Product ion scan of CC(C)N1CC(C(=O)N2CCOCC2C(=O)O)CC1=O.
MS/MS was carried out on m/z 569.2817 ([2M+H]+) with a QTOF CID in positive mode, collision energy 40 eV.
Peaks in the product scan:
strong (>30%): 285.145
medium (5-30%): 214.072 243.099
weak (<5%): 132.066
CCS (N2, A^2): 217.6
